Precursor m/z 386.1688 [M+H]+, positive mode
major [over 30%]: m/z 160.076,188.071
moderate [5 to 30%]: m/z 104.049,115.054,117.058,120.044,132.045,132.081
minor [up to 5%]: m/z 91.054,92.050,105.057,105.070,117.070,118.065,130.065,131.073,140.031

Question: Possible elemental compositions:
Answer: C14H24N7O4P (-3.2 ppm), C21H21F2N3O2 (+3.5 ppm), C13H23N9O3S (-7.6 ppm); 86 CHNOPSFCl formulas within 10 ppm
Question: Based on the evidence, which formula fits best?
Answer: C21H21F2N3O2
Question: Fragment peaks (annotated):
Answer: 188.071 C11H10NO2+; 160.076 C10H10NO+; 132.081 C9H10N+; 132.045 C8H6NO+; 120.044 C7H6NO+; 117.058 C8H7N+; 115.054 C9H7+; 104.049 C7H6N+
Question: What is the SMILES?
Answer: O=C(NC1CCN(c2c(F)cccc2F)C1)c1ccc(N2CCCC2=O)cc1
Question: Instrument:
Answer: Bruker timsTOF Pro 2
Question: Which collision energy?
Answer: 60 eV
Question: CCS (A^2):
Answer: 195.4
